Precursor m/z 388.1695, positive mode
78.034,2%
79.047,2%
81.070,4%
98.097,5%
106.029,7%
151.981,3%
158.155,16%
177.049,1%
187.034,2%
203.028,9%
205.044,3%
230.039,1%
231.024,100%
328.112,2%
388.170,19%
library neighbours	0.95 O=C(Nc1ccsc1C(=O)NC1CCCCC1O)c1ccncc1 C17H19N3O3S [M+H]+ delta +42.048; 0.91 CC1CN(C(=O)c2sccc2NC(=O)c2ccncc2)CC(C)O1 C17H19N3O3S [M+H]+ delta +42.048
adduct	[M+H]+
candidate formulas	C12H27ClFN7O2S (+0.7 ppm), C14H24F3N3O6 (+1.3 ppm), C20H25N3O3S (+1.4 ppm), C12H23F6N3O4 (+7.6 ppm), C8H22F5N9OS (+8.8 ppm); 94 CHNOPSFCl formulas within 10 ppm
formula	C20H25N3O3S
fragments	203.028 C10H7N2OS+, 158.155 C9H20NO+, 106.029 C6H4NO+
smiles	C1(OC(C)C)CCC(NC(=O)c2sccc2NC(=O)c2ccncc2)CC1
instrument	Bruker timsTOF Pro 2
collision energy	20/40/60 eV combined
ccs	211.2
